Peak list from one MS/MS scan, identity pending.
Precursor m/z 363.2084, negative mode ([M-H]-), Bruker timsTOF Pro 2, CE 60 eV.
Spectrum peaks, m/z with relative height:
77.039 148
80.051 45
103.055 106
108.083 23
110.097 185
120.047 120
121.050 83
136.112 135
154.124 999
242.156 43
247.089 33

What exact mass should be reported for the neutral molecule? 364.2151
Formula, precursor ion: C23H27N2O2-
Molecular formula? C23H28N2O2
IHD? 11
Annotated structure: O=C(CC(NC(=O)c1ccccc1)c1ccccc1)NC1CCCCCC1
Record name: N-cycloheptyl-3-phenyl-3-(phenylformamido)propanamide
